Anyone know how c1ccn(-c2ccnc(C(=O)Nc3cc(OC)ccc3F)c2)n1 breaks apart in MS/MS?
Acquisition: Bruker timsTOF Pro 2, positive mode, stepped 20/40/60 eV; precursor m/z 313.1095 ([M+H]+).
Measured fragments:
```text
69.045 | 9 "C3H5N2+"
76.018 | 23 "C5H2N+"
90.034 | 3 "C6H4N+"
117.045 | 6
144.056 | 100
172.051 | 20
295.099 | 14 "C16H12FN4O+"
313.110 | 31 "C16H14FN4O2+"
```
CCS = 171.5
